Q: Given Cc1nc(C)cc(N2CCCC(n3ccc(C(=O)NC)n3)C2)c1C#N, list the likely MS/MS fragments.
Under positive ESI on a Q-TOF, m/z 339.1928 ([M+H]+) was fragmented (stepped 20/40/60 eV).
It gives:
- intense [>30%]: 339.193, 214.134, 186.103, 160.087
- moderate [5-30%]: 131.061, 104.050
CCS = 179.6
